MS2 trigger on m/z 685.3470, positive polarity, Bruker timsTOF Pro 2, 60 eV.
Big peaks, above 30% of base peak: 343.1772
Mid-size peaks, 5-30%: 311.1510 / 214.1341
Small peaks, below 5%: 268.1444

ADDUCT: [2M+H]+
FORMULA: C18H22N4O3
FRAGMENTS: 343.1772 C18H23N4O3+; 311.1510 C17H19N4O2+; 268.1444 C16H18N3O+; 214.1341 C13H16N3+
GROUPS: amide; methoxy; carbamate; benzene ring; imidazole
SMILES: COC(=O)NCCC(=O)Nc1ccc(-c2ncc3n2CCCC3)cc1
